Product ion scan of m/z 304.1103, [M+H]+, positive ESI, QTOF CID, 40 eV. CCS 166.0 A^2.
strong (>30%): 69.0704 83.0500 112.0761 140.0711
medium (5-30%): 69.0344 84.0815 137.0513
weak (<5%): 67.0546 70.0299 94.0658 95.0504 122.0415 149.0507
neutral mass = 303.1019
precursor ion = C15H15FN3O3+
fragments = 140.0711 C7H10NO2+; 137.0513 C7H6FN2+; 112.0761 C6H10NO+; 84.0815 C5H10N+; 83.0500 C5H7O+; 69.0704 C5H9+; 69.0344 C4H5O+
formula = C15H14FN3O3
rdbe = 10
groups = imide; benzene ring; aryl fluoride
smiles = CC1C(=O)N(Cc2nc(-c3ccccc3F)no2)C(=O)C1C
name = 1-{[3-(2-fluorophenyl)-1,2,4-oxadiazol-5-yl]methyl}-3,4-dimethylpyrrolidine-2,5-dione
